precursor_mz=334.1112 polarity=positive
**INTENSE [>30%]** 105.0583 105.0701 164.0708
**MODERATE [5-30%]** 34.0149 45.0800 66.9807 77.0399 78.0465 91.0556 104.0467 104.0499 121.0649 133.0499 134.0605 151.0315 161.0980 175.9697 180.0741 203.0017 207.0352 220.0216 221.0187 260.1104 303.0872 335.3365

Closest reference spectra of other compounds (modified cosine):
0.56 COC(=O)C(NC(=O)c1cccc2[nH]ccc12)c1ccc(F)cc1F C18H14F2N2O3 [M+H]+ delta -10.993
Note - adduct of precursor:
[M+H]+
Formula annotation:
C17H19NO4S
Fingerprint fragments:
77.0399 = phenyl
Moieties:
ester, methoxy, aniline nitrogen, sulfonamide, benzene ring
What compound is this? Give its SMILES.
COC(=O)c1ccc(C)c(NS(=O)(=O)c2ccc(C)cc2C)c1
State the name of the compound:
methyl 3-(2,4-dimethylbenzenesulfonamido)-4-methylbenzoate
Which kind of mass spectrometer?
Bruker timsTOF Pro 2
CE:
40 eV
Collision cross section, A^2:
183.1
